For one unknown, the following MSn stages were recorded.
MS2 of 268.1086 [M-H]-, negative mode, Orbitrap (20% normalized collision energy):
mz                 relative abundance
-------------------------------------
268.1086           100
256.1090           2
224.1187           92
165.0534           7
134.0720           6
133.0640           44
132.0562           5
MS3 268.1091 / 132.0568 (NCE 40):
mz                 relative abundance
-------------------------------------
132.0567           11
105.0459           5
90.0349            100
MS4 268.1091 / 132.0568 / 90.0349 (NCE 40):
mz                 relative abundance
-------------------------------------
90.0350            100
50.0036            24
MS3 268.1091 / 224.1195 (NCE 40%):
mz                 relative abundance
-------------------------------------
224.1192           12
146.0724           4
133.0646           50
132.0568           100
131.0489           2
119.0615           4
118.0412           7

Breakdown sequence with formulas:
C15H14N3O2-, minus C8H8O2 gives C7H6N3-, minus CH2N2 gives C6H4N-
C15H14N3O2-, minus CO2 gives C14H14N3-
Q: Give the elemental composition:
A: C15H15N3O2
Q: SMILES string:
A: O=C(O)c1cccc(CNc2ncnc3c2CCC3)c1
